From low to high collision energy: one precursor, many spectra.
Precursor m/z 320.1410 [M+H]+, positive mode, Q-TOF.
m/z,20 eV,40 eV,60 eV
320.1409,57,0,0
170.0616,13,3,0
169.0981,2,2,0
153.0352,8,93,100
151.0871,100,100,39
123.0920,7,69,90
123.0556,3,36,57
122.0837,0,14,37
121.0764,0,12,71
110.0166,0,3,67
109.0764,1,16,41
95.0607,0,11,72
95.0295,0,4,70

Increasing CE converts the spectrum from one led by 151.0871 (C8H11N2O+) to one led by 153.0352 (C8H6FO2+).
- Major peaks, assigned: 170.0616 C8H9FNO2+; 153.0352 C8H6FO2+; 151.0871 C8H11N2O+; 123.0920 C7H11N2+; 123.0556 C6H7N2O+; 122.0837 C7H10N2+; 121.0764 C7H9N2+; 109.0764 C6H9N2+
- Formula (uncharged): C16H18FN3O3
- Please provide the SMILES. COc1ccc(F)cc1C(=O)NC1(c2nc(C)c[nH]2)CCOC1
